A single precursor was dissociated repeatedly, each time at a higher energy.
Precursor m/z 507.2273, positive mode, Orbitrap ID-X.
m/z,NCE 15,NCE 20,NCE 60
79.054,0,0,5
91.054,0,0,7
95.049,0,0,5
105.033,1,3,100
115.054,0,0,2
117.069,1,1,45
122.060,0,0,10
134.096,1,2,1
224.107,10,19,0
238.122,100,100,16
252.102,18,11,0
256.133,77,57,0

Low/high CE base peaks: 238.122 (C16H16NO+) / 105.033 (C7H5O+).
ADDUCT: [M+H]+
FRAGMENTS: 256.133 C16H18NO2+, 252.102 C16H14NO2+, 238.122 C16H16NO+, 224.107 C15H14NO+, 122.060 C7H8NO+, 117.069 C9H9+, 105.033 C7H5O+
FORMULA: C32H30N2O4
CLASS: Carboxylic acids and derivatives
SMILES: C(c1ccccc1)C(NC(=O)c1ccccc1)C(=O)OCC(Cc1ccccc1)NC(=O)c1ccccc1
NAME: Asperphenamate
